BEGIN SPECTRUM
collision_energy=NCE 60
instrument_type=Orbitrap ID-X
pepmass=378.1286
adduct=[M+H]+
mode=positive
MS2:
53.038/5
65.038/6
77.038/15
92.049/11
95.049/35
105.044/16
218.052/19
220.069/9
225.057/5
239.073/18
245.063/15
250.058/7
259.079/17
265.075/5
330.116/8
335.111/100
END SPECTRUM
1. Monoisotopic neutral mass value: 377.1212
2. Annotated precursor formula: C16H15F3N7O+
3. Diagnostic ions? 77.038 = phenyl
4. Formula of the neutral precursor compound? C16H14F3N7O
5. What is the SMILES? N1(c2ncc(-c3nnnn3-c3ccccc3)c(C(F)(F)F)n2)CCOCC1
